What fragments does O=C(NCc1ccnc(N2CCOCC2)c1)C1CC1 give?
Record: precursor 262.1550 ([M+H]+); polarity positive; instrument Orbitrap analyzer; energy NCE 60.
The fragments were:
69.033	66
80.049	12
92.049	12
106.065	11
107.060	13
121.076	50
132.068	26
133.076	36
134.084	100
148.087	20
149.095	20
150.103	12
